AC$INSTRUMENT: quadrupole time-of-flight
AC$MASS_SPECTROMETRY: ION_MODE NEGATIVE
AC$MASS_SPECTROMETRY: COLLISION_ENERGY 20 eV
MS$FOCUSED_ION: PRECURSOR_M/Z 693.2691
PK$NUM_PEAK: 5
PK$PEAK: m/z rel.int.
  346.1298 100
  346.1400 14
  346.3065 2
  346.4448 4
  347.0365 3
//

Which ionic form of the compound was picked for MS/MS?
[2M-H]-
Mass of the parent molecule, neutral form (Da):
347.1367
What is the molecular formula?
C16H23F2NO3S
